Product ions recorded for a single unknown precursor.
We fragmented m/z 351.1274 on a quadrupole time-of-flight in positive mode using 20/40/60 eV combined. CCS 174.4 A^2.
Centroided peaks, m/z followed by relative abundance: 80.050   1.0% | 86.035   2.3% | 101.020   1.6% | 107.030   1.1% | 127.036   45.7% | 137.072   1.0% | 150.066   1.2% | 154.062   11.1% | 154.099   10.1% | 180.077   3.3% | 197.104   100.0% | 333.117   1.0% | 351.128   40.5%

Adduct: [M+H]+
Neutral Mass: 350.1190
Formula: C16H16F2N4O3
Smiles: N1(C(=O)Cc2ccc(F)cc2F)CC2COCC2(c2nnc(N)o2)C1
